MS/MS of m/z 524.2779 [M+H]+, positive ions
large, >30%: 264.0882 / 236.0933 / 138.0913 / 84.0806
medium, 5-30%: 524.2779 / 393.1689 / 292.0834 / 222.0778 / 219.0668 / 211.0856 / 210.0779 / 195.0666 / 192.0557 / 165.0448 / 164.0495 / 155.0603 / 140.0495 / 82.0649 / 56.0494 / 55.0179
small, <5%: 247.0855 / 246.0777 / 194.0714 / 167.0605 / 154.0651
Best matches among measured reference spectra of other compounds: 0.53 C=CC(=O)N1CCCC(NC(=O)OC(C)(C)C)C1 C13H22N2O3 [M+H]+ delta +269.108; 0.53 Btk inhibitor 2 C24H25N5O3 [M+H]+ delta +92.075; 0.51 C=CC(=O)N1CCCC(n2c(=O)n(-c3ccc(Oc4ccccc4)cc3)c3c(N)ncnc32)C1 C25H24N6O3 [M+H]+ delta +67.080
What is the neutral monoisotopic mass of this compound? 523.2696
Possible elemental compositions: C25H36F3N7S (+0.2 ppm), C30H33N7O2 (+2.0 ppm), C21H40Cl2FN9O (-2.0 ppm), C24H41ClF3N5S (-3.3 ppm), C22H42F4NO6P (+3.9 ppm); 106 CHNOPSFCl formulas within 5 ppm
What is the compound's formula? C30H33N7O2
Fragment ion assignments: 264.0882 C14H10N5O+; 236.0933 C13H10N5+; 138.0913 C8H12NO+; 84.0806 C5H10N+; 55.0179 C3H3O+
Canonical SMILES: C=CC(=O)N1CCCC(n2nc(-c3cccc(C(=O)Nc4ccc(C(C)C)c(C)c4)c3)c3c(N)ncnc32)C1
Identify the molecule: Discontinued See A191400
Instrument: Orbitrap ID-X, MSn scans merged into one pseudo-MS2
CE: merged NCE 20/40/45/60
